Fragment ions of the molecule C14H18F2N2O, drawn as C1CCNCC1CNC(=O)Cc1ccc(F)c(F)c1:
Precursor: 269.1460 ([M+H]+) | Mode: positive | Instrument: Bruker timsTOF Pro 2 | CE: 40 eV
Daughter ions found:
intense (over 30%):
98.0968 [C6H12N+], 127.0358 [C7H5F2+]
moderate (5 to 30%):
115.1232 [C6H15N2+]
faint (up to 5%):
70.0650 [C4H8N+], 79.0541 [C6H7+], 81.0700 [C6H9+], 84.0806 [C5H10N+], 96.0808 [C6H10N+], 141.0513, 168.0621 [C9H8F2N+], 269.1458 [C14H19F2N2O+]
CCS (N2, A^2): 163.7
